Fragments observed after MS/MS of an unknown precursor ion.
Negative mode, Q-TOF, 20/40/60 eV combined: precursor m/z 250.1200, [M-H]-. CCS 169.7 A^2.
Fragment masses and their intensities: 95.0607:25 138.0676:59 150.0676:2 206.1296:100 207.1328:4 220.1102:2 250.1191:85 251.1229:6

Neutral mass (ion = [M-H]-): 250.1200 + 1.0073 = 251.1273 Da.
Filtering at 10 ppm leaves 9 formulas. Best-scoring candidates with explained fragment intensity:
C12H17N3O3 +1.1 ppm, 95%
C9H18FN3O4 -3.4 ppm, 64%
C10H22NO4P -5.4 ppm, 82%
C11H22ClNO3 -6.2 ppm, 82%
C10H14FN7 -8.7 ppm, 43%
The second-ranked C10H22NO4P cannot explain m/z 95.0607, whereas C12H17N3O3 assigns it as C5H7N2-.
Selected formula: C12H17N3O3 (error +1.1 ppm, RDBE 6).
Proposed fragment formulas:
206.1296 C11H16N3O-, loss of carbon dioxide (CO2)
138.0676 C6H8N3O-, loss of C6H8O2
95.0607 C5H7N2-, loss of C7H9NO3
Correct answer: Cc1c(C(=O)N2CCC(C)(C(=O)O)C2)cnn1C with formula C12H17N3O3
